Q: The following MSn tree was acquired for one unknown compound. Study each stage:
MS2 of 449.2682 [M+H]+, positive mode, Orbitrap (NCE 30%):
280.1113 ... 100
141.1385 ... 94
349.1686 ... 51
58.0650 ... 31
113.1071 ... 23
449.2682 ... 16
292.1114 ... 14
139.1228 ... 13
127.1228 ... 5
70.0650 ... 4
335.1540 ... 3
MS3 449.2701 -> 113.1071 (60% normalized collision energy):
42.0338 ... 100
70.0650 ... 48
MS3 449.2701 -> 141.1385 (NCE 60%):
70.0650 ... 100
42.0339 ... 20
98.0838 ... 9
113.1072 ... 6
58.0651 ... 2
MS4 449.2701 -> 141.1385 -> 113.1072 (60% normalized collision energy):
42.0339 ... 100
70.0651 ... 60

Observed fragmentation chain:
C22H37N6O2S+ -(C16H24N4O2S)-> C6H13N2+
C22H37N6O2S+ -(C14H20N4O2S)-> C8H17N2+ -(C2H4)-> C6H13N2+
{"formula": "C22H36N6O2S", "smiles": "CCOC(=O)c1sc2nc(CN(C)C)nc(N(C)CCCN3CCN(C)CC3)c2c1C"}
